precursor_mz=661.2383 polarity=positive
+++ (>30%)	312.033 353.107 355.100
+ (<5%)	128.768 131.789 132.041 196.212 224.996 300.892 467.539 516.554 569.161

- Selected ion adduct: [2M+H]+
- Assigned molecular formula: C15H20ClFN2O3
- Any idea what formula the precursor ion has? C30H41Cl2F2N4O6+
- Instrument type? Bruker timsTOF Pro 2
- CE: 20/40/60 eV combined
- CCS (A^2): 237.6
